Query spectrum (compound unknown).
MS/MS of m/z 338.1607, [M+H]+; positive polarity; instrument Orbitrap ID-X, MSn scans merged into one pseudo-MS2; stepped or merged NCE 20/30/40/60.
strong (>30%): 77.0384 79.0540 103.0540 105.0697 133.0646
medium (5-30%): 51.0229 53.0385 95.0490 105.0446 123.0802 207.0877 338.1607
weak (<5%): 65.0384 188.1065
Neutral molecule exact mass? 337.1539
Give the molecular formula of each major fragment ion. 133.0646 C9H9O+; 105.0697 C8H9+; 77.0384 C6H5+
Ion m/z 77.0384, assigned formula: C6H5+
Chemical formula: C18H19N5O2
Number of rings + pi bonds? 12
Annotated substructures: amide; benzene ring; pyrimidine
Suggested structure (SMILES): Cc1ccc(C(=O)N2CC(Oc3cc(C)nc4ncnn34)C2)c(C)c1
